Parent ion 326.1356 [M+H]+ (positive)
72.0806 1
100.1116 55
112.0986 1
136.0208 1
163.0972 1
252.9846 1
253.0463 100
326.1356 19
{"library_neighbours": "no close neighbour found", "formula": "C15H23N3OS2", "precursor_ion": "C15H24N3OS2+", "smiles": "CCN(CC)CCOc1nc(SC)nc2sc(C)c(C)c12", "instrument": "Orbitrap ID-X", "collision_energy": "NCE 20%"}
